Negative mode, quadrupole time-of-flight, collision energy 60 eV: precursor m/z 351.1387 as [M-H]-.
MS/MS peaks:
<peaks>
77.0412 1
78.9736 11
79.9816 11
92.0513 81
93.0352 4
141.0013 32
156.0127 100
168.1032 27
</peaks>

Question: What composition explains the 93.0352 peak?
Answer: C6H5O-
Question: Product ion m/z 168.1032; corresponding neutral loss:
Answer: C8H9NO2S
Question: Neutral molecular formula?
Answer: C17H24N2O4S
Question: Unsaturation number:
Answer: 7
Question: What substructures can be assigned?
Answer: carboxylic acid, tertiary amine, sulfonamide, benzene ring, pyrrolidine
Question: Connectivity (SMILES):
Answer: O=C(O)C1CC2CCCCC2N1CCNS(=O)(=O)c1ccccc1
